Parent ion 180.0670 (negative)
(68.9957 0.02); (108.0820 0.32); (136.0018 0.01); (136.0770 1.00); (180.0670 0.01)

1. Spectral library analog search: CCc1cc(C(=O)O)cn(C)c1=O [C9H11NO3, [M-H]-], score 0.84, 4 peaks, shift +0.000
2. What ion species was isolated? [M-H]-
3. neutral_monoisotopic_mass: 181.0739
4. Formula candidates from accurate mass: C9H11NO3 (+2.1 ppm), C7H13F2NS (+3.3 ppm), C6H12FNO4 (-4.2 ppm)
5. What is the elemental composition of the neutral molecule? C9H11NO3
6. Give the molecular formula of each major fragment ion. 136.0770 C8H10NO-, 108.0820 C7H10N-
7. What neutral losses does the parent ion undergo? CO2 (carbon dioxide) to 136.0770
8. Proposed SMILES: CC(C)c1cc(C(=O)O)cc(=O)[nH]1
9. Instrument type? Orbitrap ID-X
10. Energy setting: 30% (normalized)
